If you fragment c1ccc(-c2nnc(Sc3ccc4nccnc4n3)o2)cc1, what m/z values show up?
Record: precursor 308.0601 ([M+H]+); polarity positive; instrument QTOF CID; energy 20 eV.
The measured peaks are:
77.0386 (6) "C6H5+"; 121.0110 (4); 145.0401 (100) "C8H5N2O+"; 162.0124 (8) "C7H4N3S+"; 205.0182 (45); 207.0147 (3); 308.0596 (9) "C15H10N5OS+"
CCS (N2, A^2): 166.7
